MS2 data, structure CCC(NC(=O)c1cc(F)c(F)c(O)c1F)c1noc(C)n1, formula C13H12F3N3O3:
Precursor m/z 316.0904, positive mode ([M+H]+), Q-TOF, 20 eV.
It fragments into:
83.0611	2 C4H7N2+
125.0716	6
175.0010	100 C7H2F3O2+
232.0587	50 C10H9F3NO2+
256.0693	2 C11H9F3N3O+
257.0528	4
274.0809	6 C11H11F3N3O2+
316.0913	7 C13H13F3N3O3+
Collision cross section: 165.3
